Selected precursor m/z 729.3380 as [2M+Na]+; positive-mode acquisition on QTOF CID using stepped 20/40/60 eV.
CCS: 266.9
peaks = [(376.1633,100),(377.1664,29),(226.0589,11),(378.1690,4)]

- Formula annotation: C20H23N3O3
- formula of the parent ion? C40H46N6NaO6+
- Peak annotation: 376.1633 C20H23N3NaO3+, 226.0589 C10H9N3NaO2+
- Notes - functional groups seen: amide; lactam; benzene ring; pyridine
- In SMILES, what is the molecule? Cc1ccnc2c1NC(=O)CN2C(=O)COc1ccccc1C(C)(C)C
